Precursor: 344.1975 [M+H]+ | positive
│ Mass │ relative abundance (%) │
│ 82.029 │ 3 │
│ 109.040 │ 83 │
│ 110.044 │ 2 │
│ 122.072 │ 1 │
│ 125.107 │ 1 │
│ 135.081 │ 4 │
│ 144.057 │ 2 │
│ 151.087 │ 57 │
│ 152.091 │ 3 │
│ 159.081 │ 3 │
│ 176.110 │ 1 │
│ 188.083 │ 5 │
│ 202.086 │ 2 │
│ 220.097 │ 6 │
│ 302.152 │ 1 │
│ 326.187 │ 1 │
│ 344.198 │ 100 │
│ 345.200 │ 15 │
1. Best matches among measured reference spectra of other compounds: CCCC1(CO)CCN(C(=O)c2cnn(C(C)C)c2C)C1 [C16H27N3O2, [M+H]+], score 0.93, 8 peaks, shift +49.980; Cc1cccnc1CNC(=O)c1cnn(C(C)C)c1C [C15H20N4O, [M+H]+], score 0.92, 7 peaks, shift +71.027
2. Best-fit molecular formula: C19H25N3O3
3. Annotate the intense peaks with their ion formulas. 220.097 C12H14NO3+; 188.083 C10H10N3O+; 151.087 C8H11N2O+; 135.081 C9H11O+; 109.040 C5H5N2O+
4. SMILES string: COc1cccc(C2CC(O)CN2C(=O)c2cnn(C(C)C)c2C)c1
5. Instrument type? Bruker timsTOF Pro 2
6. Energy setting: stepped 20/40/60 eV
7. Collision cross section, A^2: 186.3
